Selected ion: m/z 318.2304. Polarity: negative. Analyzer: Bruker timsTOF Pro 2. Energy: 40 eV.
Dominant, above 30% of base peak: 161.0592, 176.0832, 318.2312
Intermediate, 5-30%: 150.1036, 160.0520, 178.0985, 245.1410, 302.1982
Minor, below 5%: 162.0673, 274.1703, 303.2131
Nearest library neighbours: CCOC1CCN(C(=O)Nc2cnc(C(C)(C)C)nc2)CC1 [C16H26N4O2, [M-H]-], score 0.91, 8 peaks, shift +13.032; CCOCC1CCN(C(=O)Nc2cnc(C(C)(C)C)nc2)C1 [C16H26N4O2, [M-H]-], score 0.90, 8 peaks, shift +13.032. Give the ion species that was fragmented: [M-H]-. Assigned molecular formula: C17H29N5O. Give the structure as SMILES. CCN(CC)C1CCN(C(=O)Nc2cnc(C(C)(C)C)nc2)C1.
